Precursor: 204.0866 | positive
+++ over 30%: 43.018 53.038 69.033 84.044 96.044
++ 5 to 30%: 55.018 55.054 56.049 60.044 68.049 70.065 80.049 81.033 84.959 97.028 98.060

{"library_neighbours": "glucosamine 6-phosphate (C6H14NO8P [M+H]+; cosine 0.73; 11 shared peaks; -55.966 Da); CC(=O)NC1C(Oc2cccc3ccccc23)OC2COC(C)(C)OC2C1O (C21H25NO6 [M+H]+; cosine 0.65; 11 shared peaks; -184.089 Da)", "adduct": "[M+H-H2O]+", "formula": "C8H15NO6", "rdbe": "2", "np_class": "Carbohydrates / Aminosugars and aminoglycosides", "smiles": "CC(=O)NC1C(O)OC(CO)C(O)C1O", "reported_from": "Homo sapiens, Escherichia coli, Caenorhabditis elegans", "instrument": "Orbitrap ID-X", "collision_energy": "NCE 60%"}
